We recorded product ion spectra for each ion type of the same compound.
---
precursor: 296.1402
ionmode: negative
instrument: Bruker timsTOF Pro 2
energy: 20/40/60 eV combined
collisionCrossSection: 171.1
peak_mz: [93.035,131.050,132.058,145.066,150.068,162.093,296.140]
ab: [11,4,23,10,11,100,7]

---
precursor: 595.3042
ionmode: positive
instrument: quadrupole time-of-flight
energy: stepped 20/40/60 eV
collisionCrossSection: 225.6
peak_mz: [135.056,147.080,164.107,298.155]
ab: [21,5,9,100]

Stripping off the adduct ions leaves 297.1475 from 296.1402 as [M-H]-, 297.1485 from 595.3042 as [2M+H]+.
Identify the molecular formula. C17H19N3O2
Q: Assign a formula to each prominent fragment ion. from the [M-H]- precursor, 162.093 C10H12NO-, 150.068 C7H8N3O-, 145.066 C10H9O-, 132.058 C7H6N3-, 93.035 C6H5O-
Tentative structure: O=C(NCc1cccnc1)N1CCCC1c1ccc(O)cc1
